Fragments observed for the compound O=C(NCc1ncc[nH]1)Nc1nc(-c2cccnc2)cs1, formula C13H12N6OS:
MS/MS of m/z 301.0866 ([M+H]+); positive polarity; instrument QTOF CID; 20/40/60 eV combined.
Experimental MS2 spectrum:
mass <- c(81.045, 92.050, 98.072, 105.045, 109.011, 118.053, 124.051, 132.056, 135.014, 136.022, 149.017, 151.033, 176.028, 178.044, 204.023)
rel_int <- c(47.6, 2.6, 18.7, 4.3, 2.6, 2.5, 29.2, 2.1, 2.7, 22.0, 3.2, 4.7, 10.4, 93.0, 100.0)
Ion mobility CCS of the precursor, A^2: 173.3
